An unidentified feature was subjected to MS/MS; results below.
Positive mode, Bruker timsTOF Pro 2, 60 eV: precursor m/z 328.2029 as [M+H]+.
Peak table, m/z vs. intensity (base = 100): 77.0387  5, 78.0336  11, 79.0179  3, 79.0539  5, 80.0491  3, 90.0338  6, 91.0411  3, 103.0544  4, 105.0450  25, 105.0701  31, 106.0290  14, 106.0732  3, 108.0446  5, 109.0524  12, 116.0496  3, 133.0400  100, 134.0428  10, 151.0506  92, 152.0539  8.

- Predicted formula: C19H25N3O2
- Write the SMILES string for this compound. C(C)COc1ccc(CNC(=O)N(C)Cc2ccccc2C)cn1
